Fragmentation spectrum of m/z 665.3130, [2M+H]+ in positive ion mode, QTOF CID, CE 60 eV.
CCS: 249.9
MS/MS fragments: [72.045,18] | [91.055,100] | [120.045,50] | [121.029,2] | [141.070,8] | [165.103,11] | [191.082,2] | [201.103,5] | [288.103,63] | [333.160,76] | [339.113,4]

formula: C21H20N2O2
fragments: 333.160 C21H21N2O2+; 288.103 C19H14NO2+; 91.055 C7H7+
diagnostic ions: 91.055 = benzyl/tropylium
smiles: CN(C)C(=O)c1ccc(NC(=O)Cc2cccc3ccccc23)cc1
